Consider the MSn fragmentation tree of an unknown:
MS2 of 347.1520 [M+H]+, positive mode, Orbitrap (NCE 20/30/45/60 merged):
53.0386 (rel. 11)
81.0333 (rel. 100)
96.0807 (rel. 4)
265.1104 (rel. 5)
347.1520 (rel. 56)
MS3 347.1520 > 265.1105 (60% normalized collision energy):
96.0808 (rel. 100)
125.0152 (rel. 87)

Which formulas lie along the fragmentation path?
C19H24ClN2O2+ -(C5H6O)-> C14H18ClN2O+
FORMULA: C19H23ClN2O2
SMILES: O=C(Cc1ccc(Cl)cc1)NCC1CCN(Cc2ccco2)CC1
